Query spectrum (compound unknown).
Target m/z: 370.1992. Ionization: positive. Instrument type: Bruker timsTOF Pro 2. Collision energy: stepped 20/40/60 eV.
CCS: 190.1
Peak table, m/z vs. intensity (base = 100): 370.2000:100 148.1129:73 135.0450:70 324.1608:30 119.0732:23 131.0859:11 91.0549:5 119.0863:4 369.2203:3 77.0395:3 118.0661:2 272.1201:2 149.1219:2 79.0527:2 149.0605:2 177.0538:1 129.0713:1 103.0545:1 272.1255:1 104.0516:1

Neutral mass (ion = [M+Na]+): 370.1992 - 22.9892 = 347.2100 Da.
Mass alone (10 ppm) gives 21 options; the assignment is C20H29NO4, error +0.9 ppm, RDBE 7.
Product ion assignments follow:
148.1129 C10H14N+, loss of C10H15NaO4
135.0450 C8H7O2+, loss of C12H22NNaO2
131.0859 C10H11+, loss of C10H18NNaO4
119.0863 C9H11+, loss of C11H18NNaO4
119.0732 C8H9N+, loss of C12H20NaO4
91.0549 C7H7+, loss of C13H22NNaO4
All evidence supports C20H29NO4 with the connectivity O=C(N1CCC(CCO)(CCO)CC1)C1(c2ccccc2)CCCO1.
